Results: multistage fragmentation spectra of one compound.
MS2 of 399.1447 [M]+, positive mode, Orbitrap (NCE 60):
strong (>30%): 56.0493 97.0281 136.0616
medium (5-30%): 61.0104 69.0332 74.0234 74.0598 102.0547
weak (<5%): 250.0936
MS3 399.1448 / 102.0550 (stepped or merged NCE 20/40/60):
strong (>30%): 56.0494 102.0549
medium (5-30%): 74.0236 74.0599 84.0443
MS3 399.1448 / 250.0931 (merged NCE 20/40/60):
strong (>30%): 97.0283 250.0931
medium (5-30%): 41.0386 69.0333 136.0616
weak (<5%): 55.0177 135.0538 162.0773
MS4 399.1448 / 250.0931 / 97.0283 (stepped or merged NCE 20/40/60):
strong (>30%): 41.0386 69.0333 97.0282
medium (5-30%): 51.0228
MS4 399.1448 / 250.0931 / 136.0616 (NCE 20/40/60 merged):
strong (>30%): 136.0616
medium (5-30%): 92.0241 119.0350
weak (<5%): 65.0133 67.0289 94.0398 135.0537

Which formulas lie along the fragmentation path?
C15H23N6O5S+, minus C11H15N5O3S gives C4H8NO2+
C15H23N6O5S+, minus C5H11NO2S gives C10H12N5O3+, minus C5H7N5O gives C5H5O2+
C15H23N6O5S+, minus C5H11NO2S gives C10H12N5O3+, minus C5H6O3 gives C5H6N5+
1. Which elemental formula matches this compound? C15H23N6O5S+
2. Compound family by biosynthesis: Carbohydrates / Nucleosides
3. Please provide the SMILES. C[S+](CCC(N)C(=O)O)CC1OC(n2cnc3c(N)ncnc32)C(O)C1O
4. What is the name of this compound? S-adenosyl-L-methionine
5. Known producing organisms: Homo sapiens, Arabidopsis thaliana
